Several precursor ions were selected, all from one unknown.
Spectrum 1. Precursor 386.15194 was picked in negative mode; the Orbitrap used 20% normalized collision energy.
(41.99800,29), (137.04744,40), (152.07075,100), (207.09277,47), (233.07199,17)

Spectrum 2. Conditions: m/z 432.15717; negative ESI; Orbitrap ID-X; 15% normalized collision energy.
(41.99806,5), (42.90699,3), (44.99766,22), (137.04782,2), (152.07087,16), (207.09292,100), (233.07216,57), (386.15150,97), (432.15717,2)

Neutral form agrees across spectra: 387.1592 from 386.15194 as [M-H]-, 387.1590 from 432.15717 as [M+HCOO]-.
From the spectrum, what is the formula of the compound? C20H22FN3O4. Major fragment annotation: from the [M-H]- precursor, 41.99800 CNO-. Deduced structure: N1(c2ccc(F)cc2)CC(CNC(=O)Nc2cccc(OC)c2OC)CC1=O.
